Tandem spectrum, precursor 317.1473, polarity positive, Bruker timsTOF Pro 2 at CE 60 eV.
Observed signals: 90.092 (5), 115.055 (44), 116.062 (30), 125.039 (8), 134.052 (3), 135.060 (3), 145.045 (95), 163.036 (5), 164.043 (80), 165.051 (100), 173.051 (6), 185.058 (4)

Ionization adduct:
[M+H]+
Elemental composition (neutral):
C15H19F3N2O2
Assigned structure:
CCC(CO)NC(=O)NC1(C(F)(F)F)CCc2ccccc21
